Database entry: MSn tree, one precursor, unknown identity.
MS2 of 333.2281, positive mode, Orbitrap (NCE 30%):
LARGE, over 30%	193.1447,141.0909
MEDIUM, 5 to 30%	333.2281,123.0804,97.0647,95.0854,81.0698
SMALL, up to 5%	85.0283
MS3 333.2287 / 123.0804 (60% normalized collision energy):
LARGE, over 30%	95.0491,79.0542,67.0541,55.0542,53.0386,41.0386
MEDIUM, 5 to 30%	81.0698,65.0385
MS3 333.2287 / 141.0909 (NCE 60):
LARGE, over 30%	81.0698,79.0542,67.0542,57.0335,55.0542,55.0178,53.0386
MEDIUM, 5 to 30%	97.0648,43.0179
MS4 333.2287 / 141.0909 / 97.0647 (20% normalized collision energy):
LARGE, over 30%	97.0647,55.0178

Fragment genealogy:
C18H29N4O2+, minus C10H18N4O gives C8H11O+
C18H29N4O2+, minus C10H16N4 gives C8H13O2+, minus C2H4O gives C6H9O+
What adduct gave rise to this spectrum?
[M+H]+
Elemental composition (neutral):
C18H28N4O2
Which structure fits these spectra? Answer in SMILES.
O=C(CCC1CCCCO1)N1CCN(c2cc(C3CC3)[nH]n2)CC1
